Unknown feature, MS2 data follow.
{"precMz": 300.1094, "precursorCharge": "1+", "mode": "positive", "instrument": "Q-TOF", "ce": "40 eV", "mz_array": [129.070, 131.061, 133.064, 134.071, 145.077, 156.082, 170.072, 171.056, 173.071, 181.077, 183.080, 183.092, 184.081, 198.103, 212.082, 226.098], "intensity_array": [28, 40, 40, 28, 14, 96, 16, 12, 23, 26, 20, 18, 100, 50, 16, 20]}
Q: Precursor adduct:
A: [M+H]+
Q: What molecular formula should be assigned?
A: C14H13N5O3
Q: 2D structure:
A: O=C(O)CCC12CCC(=O)N1c1ccccc1-c1nnnn12
